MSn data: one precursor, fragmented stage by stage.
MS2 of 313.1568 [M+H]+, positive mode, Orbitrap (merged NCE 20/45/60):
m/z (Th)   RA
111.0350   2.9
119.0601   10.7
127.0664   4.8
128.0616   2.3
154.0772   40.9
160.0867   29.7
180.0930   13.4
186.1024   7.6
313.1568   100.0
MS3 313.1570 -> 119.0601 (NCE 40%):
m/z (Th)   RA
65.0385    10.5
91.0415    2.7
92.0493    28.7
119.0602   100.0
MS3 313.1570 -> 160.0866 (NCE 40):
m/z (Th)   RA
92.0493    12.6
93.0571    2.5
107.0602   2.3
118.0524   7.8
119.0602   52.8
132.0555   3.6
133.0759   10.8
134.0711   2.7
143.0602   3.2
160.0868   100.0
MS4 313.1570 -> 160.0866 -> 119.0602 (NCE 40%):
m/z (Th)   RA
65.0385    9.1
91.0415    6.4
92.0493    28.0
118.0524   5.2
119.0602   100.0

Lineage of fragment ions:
C16H18FN6+ -(C9H11FN4)-> C7H7N2+
C16H18FN6+ -(C7H8FN3)-> C9H10N3+ -(C2H3N)-> C7H7N2+
Formula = C16H17FN6
Smiles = Cc1ncnc(N2CCN(c3nc4ccccc4[nH]3)CC2)c1F
